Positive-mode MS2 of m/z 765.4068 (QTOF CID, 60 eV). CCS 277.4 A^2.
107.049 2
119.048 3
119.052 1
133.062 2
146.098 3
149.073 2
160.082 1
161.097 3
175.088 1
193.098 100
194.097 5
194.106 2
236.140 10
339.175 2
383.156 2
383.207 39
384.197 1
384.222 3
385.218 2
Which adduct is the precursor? [2M+H]+. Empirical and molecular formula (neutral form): C21H26N4O3. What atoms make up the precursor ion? C42H53N8O6+. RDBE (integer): 11. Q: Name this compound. rac-1-(4-methylphenyl)-4-[(5R,7S)-1,5,7-trimethyl-1H,4H,5H,7H-pyrano[3,4-c]pyrazole-3-carbonyl]piperazin-2-one. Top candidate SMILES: Cn1nc(C(=O)N2CCN(c3ccc(C)cc3)C(=O)C2)c2c1C(C)OC(C)C2.
